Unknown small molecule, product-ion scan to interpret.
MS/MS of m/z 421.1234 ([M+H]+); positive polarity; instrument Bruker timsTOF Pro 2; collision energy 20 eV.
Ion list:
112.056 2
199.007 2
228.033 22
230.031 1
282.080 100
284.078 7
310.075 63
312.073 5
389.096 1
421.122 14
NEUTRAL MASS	420.1155
FORMULA	C20H21FN2O5S
RDBE	11
SMILES	C1(C(=O)Nc2ccc(F)cc2)CCN(S(=O)(=O)c2ccc(C(=O)OC)cc2)CC1
